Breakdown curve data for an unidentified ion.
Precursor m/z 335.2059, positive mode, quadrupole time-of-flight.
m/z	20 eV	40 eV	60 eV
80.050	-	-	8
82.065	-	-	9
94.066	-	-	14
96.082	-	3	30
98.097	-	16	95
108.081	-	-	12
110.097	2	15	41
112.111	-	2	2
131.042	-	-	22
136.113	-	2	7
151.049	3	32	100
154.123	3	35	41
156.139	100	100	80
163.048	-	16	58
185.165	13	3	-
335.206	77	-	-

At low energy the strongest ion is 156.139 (C9H18NO+), but at high energy 151.049 (C5H6F3N2+) outgrows it.
Question: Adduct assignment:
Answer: [M+H]+
Question: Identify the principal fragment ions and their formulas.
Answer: 185.165 C10H21N2O+; 163.048 C6H6F3N2+; 156.139 C9H18NO+; 154.123 C9H16NO+; 151.049 C5H6F3N2+; 110.097 C7H12N+; 108.081 C7H10N+; 98.097 C6H12N+
Question: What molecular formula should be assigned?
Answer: C15H25F3N4O
Question: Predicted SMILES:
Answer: CC(O)CN1CCC(CNCc2nccn2CC(F)(F)F)CC1
Question: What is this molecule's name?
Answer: 1-{4-[({[1-(2,2,2-trifluoroethyl)-1H-imidazol-2-yl]methyl}amino)methyl]piperidin-1-yl}propan-2-ol
